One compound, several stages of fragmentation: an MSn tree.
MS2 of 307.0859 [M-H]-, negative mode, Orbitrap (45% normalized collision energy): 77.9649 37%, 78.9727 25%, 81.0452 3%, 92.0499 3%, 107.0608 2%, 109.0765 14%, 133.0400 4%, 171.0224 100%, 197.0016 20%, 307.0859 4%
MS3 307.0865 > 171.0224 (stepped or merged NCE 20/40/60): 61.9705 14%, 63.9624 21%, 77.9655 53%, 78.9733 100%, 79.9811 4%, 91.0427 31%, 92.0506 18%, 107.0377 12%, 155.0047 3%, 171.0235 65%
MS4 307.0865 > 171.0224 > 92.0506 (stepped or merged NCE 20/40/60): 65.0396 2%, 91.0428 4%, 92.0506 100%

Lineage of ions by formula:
C13H15N4O3S- -(C7H8N2O)-> C6H7N2O2S- -(HNO2S)-> C6H6N-
What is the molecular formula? C13H16N4O3S. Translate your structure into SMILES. CCn1ncc(C(=O)Nc2ccc(S(N)(=O)=O)cc2)c1C. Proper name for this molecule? 1-ethyl-5-methyl-N-(4-sulfamoylphenyl)-1H-pyrazole-4-carboxamide.
